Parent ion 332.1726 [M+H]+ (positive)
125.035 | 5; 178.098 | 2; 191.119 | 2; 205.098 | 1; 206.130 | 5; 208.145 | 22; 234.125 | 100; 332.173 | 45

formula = C16H21N5O3
rdbe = 9
smiles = c1[nH]c(=O)n(C)c1C(=O)N1CC2CCCC2(c2nnc(CC)o2)C1
instrument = Bruker timsTOF Pro 2
collision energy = 20 eV
ccs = 179.8
